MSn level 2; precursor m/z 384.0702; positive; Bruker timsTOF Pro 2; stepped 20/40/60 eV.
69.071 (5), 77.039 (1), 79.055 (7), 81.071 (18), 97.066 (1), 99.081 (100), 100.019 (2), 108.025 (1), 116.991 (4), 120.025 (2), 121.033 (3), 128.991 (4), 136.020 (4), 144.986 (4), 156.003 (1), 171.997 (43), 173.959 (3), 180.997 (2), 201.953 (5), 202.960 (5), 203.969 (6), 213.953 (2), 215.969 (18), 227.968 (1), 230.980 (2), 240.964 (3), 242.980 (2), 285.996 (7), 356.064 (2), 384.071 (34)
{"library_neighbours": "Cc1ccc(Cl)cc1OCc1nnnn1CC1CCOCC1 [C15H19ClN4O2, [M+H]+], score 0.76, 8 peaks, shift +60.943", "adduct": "[M+H]+", "formula": "C15H15ClFN5O2S", "groups": "thioether; benzene ring; aryl fluoride; aryl chloride", "smiles": "Fc1cc(Cl)c2oc(SCc3nnnn3CC3CCOCC3)nc2c1"}
